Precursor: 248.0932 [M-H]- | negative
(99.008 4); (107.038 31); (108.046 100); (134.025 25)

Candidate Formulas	C13H15NO4 (+1.5 ppm), C11H17F2NOS (+2.3 ppm), C7H16N5O3P (+5.6 ppm), C11H20FNS2 (-6.6 ppm), C11H12FN5O (-8.5 ppm); 10 CHNOPSFCl formulas within 10 ppm
Formula	C13H15NO4
Precursor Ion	C13H14NO4-
Fragments	134.025 C7H4NO2-; 108.046 C6H6NO-; 107.038 C6H5NO-; 99.008 C4H3O3-
Smiles	CCOc1ccccc1N1CC(C(=O)O)CC1=O
Instrument	Bruker timsTOF Pro 2
Collision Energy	40 eV
Ccs	159.2
